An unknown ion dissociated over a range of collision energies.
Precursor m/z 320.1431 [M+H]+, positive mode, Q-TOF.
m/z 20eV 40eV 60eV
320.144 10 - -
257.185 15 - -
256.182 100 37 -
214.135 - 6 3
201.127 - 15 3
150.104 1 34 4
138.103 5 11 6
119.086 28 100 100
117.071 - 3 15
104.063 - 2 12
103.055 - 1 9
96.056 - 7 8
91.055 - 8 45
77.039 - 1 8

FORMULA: C16H21N3O2S
NAME: 3-[(3,4-dimethylphenyl)methanesulfonyl]-5H,6H,7H,8H,9H-[1,2,4]triazolo[4,3-a]azepine
SMILES: Cc1ccc(CS(=O)(=O)c2nnc3n2CCCCC3)cc1C
